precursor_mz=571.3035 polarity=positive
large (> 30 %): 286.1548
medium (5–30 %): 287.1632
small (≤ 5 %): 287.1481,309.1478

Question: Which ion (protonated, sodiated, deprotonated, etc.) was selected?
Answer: [2M+H]+
Question: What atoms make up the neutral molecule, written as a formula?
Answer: C16H19N3O2
Question: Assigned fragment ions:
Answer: 286.1548 C16H20N3O2+
Question: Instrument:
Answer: Bruker timsTOF Pro 2
Question: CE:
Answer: 40 eV
Question: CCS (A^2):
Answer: 242.5
